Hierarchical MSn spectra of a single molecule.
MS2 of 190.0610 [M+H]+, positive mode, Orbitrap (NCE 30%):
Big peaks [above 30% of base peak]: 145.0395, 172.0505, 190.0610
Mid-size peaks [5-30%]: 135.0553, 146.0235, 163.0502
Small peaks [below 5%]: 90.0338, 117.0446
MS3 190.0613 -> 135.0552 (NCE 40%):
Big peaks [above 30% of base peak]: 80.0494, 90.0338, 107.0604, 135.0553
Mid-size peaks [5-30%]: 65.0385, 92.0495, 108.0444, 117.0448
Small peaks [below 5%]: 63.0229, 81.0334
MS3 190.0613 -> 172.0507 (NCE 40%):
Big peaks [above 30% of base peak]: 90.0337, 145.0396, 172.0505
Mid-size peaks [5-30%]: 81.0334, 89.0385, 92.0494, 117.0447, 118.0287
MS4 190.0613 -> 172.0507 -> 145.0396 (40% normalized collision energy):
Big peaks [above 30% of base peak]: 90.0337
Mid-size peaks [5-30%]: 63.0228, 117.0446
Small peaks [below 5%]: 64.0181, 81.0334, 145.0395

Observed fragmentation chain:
C9H8N3O2+ -(C2HNO)-> C7H7N2O+
C9H8N3O2+ -(H2O)-> C9H6N3O+ -(CHN)-> C8H5N2O+
- Formula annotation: C9H7N3O2
- 2D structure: O=C(O)c1ccccc1-n1cncn1
